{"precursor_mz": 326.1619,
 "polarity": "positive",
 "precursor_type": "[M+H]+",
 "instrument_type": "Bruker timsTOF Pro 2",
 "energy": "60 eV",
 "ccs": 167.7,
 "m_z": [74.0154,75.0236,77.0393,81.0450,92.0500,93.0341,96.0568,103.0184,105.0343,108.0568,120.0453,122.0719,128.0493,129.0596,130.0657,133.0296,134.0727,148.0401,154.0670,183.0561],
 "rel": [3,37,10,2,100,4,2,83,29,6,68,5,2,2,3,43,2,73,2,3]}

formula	C17H19N5O2
smiles	NC(=O)c1cccc(C(=O)N2CCCN(c3cccnn3)CC2)c1
